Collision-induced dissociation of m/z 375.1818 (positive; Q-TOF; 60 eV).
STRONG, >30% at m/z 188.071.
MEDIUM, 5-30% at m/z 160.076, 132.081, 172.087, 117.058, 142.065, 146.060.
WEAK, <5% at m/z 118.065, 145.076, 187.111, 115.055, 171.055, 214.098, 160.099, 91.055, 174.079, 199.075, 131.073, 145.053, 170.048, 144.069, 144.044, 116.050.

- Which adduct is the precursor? [M+H]+
- State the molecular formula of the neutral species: C22H22N4O2
- Best-matching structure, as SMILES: c12cc(C(=O)Nc3ccc4nc(N(C)C)ccc4c3)ccc1N(C)C(=O)CC2
